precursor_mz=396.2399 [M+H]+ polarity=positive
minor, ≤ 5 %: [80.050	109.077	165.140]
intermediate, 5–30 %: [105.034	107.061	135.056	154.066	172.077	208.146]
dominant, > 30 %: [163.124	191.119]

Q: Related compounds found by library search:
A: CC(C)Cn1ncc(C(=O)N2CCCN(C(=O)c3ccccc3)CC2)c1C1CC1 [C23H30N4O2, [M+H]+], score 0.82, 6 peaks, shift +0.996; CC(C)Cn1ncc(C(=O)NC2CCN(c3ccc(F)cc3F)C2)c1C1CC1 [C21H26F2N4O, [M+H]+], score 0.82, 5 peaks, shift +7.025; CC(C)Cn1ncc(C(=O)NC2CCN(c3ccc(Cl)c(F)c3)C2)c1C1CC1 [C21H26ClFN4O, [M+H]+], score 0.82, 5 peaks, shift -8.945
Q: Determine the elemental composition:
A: C22H29N5O2
Q: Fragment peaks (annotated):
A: 208.146 C11H18N3O+, 191.119 C11H15N2O+, 172.077 C11H10NO+, 163.124 C10H15N2+, 154.066 C11H8N+, 135.056 C7H7N2O+, 107.061 C6H7N2+, 105.034 C7H5O+
Q: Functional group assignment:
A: amide, aniline nitrogen, benzene ring, pyrrolidine, pyrazole
Q: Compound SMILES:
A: CC(C)Cn1ncc(C(=O)NC2CCN(c3ccccc3C(N)=O)C2)c1C1CC1
Q: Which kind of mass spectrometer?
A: Bruker timsTOF Pro 2
Q: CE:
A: 40 eV
Q: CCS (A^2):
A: 202.1
